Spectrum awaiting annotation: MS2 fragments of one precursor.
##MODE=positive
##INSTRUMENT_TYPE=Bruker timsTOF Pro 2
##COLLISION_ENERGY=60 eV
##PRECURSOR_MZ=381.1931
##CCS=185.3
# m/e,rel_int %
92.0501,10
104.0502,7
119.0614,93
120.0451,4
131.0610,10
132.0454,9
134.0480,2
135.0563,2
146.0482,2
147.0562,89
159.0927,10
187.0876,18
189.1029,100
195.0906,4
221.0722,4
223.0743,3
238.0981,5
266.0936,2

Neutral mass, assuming [M+H]+: 381.1931 - 1.0073 = 380.1858 Da.
With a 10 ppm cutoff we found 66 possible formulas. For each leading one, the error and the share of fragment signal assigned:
C14H24N10OS +0.8 ppm, 97%
C21H24N4O3 +2.6 ppm, 99%
C15H25N8O2P +5.3 ppm, 97%
Given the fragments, C21H24N4O3 is the most plausible formula (+2.6 ppm; RDBE 12).
My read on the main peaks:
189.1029 C11H13N2O+, loss of C10H12N2O2
187.0876 C11H11N2O+, loss of C10H14N2O2
159.0927 C10H11N2+, loss of C11H14N2O3
147.0562 C8H7N2O+, loss of C13H18N2O2
131.0610 C8H7N2+, loss of C13H18N2O3
119.0614 C7H7N2+, loss of C14H18N2O3
92.0501 C6H6N+, loss of C15H19N3O3
The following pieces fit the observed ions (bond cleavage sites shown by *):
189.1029 *Cn1c(=O)n(CCC)c2ccccc21
187.0876 *Cn1c(=O)n(CCC)c2ccccc21
92.0501 *Nc1cccc(*)c1
Taken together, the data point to CCCn1c(=O)n(CC(=O)Nc2cccc(C(=O)N(C)C)c2)c2ccccc21 (C21H24N4O3).
